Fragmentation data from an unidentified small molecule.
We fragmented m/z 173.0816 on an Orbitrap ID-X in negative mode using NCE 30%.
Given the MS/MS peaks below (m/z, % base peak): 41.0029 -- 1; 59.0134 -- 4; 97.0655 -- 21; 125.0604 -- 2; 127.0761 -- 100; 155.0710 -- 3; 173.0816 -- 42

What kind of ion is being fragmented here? [M-H]-. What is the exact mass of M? 174.0892. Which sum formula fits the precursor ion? C8H13O4-. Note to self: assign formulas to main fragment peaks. 155.0710 C8H11O3-, 127.0761 C7H11O2-, 97.0655 C6H9O-, 59.0134 C2H3O2-. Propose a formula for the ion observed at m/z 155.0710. C8H11O3-. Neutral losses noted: H2O (water) to 155.0710, CH2O2 (formic acid (or H2O + CO)) to 127.0761. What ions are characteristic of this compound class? 59.0134 = acetate or sugar cross-ring ion. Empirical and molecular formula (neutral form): C8H14O4. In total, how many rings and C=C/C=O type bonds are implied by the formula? 2. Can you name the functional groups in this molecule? carboxylic acid, alcohol. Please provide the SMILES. CC(O)(C(=O)O)C1CCOCC1. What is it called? 2-hydroxy-2-(oxan-4-yl)propanoic acid.
